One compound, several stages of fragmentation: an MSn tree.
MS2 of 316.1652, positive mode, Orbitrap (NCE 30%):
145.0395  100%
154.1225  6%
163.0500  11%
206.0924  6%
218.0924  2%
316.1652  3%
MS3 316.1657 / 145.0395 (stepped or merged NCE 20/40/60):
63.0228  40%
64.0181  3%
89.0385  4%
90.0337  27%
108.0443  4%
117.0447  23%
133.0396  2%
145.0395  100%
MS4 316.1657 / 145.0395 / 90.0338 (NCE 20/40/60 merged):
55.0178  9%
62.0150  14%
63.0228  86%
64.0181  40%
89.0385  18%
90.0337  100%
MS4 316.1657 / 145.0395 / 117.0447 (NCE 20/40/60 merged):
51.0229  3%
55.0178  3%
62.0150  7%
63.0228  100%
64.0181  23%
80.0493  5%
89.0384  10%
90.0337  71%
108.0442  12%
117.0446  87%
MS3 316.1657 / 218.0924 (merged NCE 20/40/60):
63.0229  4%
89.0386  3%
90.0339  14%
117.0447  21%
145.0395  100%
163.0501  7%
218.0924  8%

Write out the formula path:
C17H22N3O3+, minus C9H17NO2 gives C8H5N2O+, minus C2HNO gives C6H4N+
C17H22N3O3+, minus C9H17NO2 gives C8H5N2O+, minus CO gives C7H5N2+
C17H22N3O3+, minus C6H10O gives C11H12N3O2+
adduct: [M+H]+
formula: C17H21N3O3
smiles: O=C(c1ccc2cccnn12)N1CCOC2(CCOCC2)CC1
